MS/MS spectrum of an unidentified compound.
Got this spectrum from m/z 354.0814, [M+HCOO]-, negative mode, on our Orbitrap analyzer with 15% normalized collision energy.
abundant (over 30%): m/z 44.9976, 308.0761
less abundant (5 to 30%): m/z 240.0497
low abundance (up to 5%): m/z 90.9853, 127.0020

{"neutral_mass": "309.0835", "precursor_ion": "C16H17FNO5S-", "fragments": "308.0761 C15H15FNO3S-, 240.0497 C11H11FNO2S-, 127.0020 C6H4FS-", "neutral_losses": "CH2O2 (formic acid from the adduct) to 308.0761", "formula": "C15H16FNO3S", "rdbe": "8", "groups": "amide, alcohol, thioether, benzene ring, furan, aryl fluoride", "smiles": "CC(O)(CNC(=O)CSc1ccc(F)cc1)c1ccco1"}
